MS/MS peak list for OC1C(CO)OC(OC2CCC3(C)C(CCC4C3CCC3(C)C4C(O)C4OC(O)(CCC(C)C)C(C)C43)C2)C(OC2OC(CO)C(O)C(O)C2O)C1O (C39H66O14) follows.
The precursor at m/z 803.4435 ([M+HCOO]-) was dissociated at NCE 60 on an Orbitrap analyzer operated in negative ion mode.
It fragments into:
59.013 (Intensität 1000)(C2H3O2-)  71.013 (Intensität 830)(C3H3O2-)  73.029 (Intensität 232)(C3H5O2-)  83.013 (Intensität 253)(C4H3O2-)  85.029 (Intensität 429)(C4H5O2-)  89.024 (Intensität 390)(C3H5O3-)  101.024 (Intensität 871)(C4H5O3-)  113.024 (Intensität 325)(C5H5O3-)
